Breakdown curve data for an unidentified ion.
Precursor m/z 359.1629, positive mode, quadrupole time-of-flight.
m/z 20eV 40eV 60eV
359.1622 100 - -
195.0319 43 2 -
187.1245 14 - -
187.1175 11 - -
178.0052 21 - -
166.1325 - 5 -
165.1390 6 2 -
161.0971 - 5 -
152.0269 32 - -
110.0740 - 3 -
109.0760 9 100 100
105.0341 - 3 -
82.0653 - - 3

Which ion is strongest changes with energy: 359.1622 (C15H24N6NaOS+) at the low end, 109.0760 (C6H9N2+) at the high end.
{"adduct": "[M+Na]+", "fragments": "195.0319 C5H8N4NaOS+; 178.0052 C5H5N3NaOS+; 109.0760 C6H9N2+", "formula": "C15H24N6OS", "smiles": "CCc1nnc(NC(=O)NC(C)c2cn(C(C)(C)C)nc2C)s1"}
